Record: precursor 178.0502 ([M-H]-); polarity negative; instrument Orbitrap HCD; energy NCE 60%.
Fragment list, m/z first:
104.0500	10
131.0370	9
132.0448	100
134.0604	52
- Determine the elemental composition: C9H9NO3
- SMILES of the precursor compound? O=C(O)c1cc2c([nH]c1=O)CCC2
